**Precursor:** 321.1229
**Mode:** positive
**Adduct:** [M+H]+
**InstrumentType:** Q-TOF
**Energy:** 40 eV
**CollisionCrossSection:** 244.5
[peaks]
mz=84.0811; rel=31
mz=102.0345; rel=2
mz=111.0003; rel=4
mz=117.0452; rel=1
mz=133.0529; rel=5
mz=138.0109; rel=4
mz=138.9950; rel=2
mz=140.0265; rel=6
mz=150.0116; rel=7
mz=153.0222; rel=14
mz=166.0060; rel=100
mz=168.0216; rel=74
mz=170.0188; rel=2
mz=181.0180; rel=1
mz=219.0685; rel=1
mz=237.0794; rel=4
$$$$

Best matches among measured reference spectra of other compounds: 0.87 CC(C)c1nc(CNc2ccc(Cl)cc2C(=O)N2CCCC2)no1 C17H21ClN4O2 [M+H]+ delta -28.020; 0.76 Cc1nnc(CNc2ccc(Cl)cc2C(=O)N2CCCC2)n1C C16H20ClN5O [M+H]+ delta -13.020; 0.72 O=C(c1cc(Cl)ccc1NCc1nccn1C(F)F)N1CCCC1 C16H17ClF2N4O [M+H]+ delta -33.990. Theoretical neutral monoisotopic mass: 320.1152. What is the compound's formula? C14H17ClN6O. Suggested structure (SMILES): Cn1nnnc1CNc1ccc(Cl)cc1C(=O)N1CCCC1.
